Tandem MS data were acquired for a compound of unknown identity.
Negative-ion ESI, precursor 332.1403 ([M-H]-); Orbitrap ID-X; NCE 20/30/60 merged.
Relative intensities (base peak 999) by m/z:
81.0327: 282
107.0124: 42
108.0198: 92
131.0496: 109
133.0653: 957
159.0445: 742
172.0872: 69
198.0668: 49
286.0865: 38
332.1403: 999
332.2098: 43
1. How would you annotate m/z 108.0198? C4H2N3O-
2. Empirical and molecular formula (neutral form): C20H19N3O2
3. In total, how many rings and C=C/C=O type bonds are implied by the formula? 13
4. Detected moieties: amide, benzene ring, pyrazole
5. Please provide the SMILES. O=C(Nc1cnn(Cc2ccccc2)c1)C1CCOc2ccccc21
